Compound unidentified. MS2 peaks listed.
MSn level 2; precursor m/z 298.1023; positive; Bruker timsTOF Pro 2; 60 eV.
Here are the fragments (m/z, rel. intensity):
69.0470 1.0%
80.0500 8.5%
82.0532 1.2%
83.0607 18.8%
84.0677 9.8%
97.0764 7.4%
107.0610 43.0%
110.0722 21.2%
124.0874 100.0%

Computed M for [M+H]+: 298.1023 - 1.0073 = 297.0950
formula_candidates=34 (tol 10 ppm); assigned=C13H16FN3O2S; error=+1.0 ppm; rdbe=7
Top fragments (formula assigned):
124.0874 C6H10N3+, loss of C7H7FO2S
97.0764 C5H9N2+, loss of C8H8FNO2S
80.0500 C5H6N+, loss of C8H11FN2O2S
Annotation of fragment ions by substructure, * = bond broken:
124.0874 *Nc1c(C)nn(C)c1C
Everything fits Cc1cc(F)ccc1S(=O)(=O)Nc1c(C)nn(C)c1C, a C13H16FN3O2S molecule.
